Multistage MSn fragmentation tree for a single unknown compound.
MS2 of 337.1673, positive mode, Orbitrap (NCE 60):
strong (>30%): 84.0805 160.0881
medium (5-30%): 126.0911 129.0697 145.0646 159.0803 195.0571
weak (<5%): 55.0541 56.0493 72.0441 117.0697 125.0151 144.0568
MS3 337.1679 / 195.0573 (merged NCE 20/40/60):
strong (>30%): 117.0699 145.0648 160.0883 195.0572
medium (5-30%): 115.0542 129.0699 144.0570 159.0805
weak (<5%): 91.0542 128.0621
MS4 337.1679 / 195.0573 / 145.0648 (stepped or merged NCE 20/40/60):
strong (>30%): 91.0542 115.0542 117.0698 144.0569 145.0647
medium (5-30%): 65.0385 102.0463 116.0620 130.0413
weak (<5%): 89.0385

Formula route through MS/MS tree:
C18H26ClN2O2+, minus C7H14N2O gives C11H12ClO+, minus CH3Cl gives C10H9O+
Question: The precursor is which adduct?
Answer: [M+H]+
Question: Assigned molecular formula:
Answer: C18H25ClN2O2
Question: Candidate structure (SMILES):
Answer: COc1ccc2c(c1Cl)C(NC1CCN(C(C)=O)CC1)CCC2
